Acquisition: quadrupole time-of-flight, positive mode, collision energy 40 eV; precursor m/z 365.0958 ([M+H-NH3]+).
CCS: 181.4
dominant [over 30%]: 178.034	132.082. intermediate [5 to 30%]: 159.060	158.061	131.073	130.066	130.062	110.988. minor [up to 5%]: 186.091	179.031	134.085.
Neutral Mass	381.1147
Formula	C20H19N3O3S
Smiles	Cc1oc(-c2cccs2)nc1CC(=O)N1Cc2ccccc2CC1C(N)=O
Name	2-{2-[5-methyl-2-(thiophen-2-yl)-1,3-oxazol-4-yl]acetyl}-1,2,3,4-tetrahydroisoquinoline-3-carboxamide
